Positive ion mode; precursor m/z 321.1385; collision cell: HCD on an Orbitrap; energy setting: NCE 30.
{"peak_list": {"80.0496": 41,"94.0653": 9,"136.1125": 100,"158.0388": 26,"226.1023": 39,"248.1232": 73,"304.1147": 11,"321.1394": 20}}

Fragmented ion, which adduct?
[M+H]+
Possible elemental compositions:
C7H22ClFN8OS (+0.7 ppm), C15H20N4O2S (+1.6 ppm), C14H22ClFN2O3 (+2.9 ppm), C14H25ClN2O2S (-4.1 ppm); 22 CHNOPSFCl formulas within 5 ppm
Neutral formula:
C15H20N4O2S
Assigned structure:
CC(C)CC(C(=O)Nc1nc(CC(N)=O)cs1)n1cccc1
